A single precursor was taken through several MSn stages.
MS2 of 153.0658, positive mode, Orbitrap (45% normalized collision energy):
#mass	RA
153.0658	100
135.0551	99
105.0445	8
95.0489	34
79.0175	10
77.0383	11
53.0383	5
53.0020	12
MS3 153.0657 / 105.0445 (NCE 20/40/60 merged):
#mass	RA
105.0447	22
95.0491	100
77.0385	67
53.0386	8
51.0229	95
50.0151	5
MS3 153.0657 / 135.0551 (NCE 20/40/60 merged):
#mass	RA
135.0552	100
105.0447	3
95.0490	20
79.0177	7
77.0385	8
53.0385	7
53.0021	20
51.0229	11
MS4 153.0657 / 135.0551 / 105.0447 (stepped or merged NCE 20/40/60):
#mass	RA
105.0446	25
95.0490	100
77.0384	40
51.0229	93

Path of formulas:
C7H9N2O2+, minus CH4O2 gives C6H5N2+
C7H9N2O2+, minus H2O gives C7H7N2O+, minus CH2O gives C6H5N2+
Q: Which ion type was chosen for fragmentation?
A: [M+H]+
Q: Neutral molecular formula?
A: C7H8N2O2
Q: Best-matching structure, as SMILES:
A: O=C(O)c1cc2n(n1)CCC2
